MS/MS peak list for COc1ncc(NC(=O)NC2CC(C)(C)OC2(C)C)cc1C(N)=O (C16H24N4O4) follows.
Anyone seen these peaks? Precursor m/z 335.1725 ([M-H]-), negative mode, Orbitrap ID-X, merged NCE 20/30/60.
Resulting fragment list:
mz,intensity,formula
151.0381,100,C6H5N3O2-
166.0615,65,C7H8N3O2-
108.0324,15,C5H4N2O-
335.1720,14,C16H23N4O4-
41.9981,3,CNO-
251.1506,3,C12H19N4O2-
